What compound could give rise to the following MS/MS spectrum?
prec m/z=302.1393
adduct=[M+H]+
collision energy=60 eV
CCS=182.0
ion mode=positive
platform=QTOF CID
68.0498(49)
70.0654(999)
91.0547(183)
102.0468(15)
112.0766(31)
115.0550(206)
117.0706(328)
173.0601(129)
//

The [M+H]+ assignment implies a neutral mass of 302.1393 - 1.0073 = 301.1320 Da.
Neutral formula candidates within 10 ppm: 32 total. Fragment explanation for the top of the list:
C10H19N7O2S -0.2 ppm, 100%
C17H19NO4 +2.0 ppm, 100%
C11H20N5O3P +5.5 ppm, 100%
C15H16FN5O -6.2 ppm, 100%
Coverage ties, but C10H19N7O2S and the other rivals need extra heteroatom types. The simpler C17H19NO4 is right (+2.0 ppm; RDBE 9).
Product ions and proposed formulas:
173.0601 C11H9O2+, loss of C6H11NO2
117.0706 C9H9+, loss of C8H11NO4
115.0550 C9H7+, loss of C8H13NO4
112.0766 C6H10NO+, loss of C11H10O3
70.0654 C4H8N+, loss of C13H12O4; pyrrolinium (proline/pyrrolidine immonium)
68.0498 C4H6N+, loss of C13H14O4
Which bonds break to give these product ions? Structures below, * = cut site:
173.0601 *C(=O)c1cc2cc(C)c(C)cc2o1
112.0766 *C1CCN(C(C)=O)C1
70.0654 *C1CCN(*)C1
68.0498 *C1CCN(*)C1
Annotation: CC(=O)N1CCC(OC(=O)c2cc3cc(C)c(C)cc3o2)C1, C17H19NO4
